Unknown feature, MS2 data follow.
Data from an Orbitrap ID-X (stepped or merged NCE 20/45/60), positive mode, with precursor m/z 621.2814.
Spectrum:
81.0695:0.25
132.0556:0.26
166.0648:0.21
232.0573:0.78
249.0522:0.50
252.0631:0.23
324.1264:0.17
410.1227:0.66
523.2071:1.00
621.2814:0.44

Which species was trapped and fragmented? [M+H]+
Which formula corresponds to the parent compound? C33H35F3N6O3
Proposed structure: CC(C)CCNC(=O)c1ccc2c(c1)nc(Nc1n[nH]c3ccc(-c4ccccc4OC(F)(F)F)cc13)n2C1CCC(O)CC1
Putative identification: IRAK inhibitor 4
